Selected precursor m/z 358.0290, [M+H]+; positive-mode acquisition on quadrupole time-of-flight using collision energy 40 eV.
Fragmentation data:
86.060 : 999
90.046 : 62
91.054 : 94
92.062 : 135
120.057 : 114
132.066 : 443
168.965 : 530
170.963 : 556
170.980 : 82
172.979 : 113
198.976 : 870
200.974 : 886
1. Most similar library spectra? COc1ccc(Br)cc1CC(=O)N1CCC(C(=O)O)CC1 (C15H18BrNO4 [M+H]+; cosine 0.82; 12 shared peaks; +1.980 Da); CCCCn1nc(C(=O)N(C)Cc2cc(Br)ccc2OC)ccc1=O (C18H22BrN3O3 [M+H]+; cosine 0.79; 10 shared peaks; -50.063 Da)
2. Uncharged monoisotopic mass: 357.0212
3. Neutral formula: C14H16BrNO5
4. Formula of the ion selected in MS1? C14H17BrNO5+
5. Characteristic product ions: 91.054 = benzyl/tropylium
6. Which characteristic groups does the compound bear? carboxylic acid, amide, methoxy, benzene ring, morpholine, aryl bromide
7. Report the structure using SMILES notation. COc1ccc(Br)cc1CC(=O)N1CCOCC1C(=O)O
